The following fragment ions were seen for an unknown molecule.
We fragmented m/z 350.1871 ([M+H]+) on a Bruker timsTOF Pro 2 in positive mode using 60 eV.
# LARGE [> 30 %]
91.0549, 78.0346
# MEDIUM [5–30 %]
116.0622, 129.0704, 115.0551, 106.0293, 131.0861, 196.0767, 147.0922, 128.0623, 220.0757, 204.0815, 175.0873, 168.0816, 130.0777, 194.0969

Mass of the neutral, [M+H]+ basis: 350.1871 - 1.0073 = 349.1798 Da
39 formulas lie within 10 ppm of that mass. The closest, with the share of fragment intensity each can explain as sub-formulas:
C21H23N3O2 +2.3 ppm, 100%
C16H24ClN7 +4.7 ppm, 92%
C14H20FN9O +6.7 ppm, 100%
C17H19N9 +10.0 ppm, 87%
Rather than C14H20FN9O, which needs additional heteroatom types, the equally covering C21H23N3O2 is selected (+2.3 ppm, RDBE 12).
Interpreting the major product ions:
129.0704 C10H9+, loss of C11H15N3O2
116.0622 C9H8+, loss of C12H16N3O2
115.0551 C9H7+, loss of C12H17N3O2
91.0549 C7H7+, loss of C14H17N3O2; benzyl/tropylium
78.0346 C5H4N+, loss of C16H20N2O2
Formula C21H23N3O2 - structure O=C(c1cccc(C(=O)N2CCCC2c2ccccc2)n1)N1CCCC1.
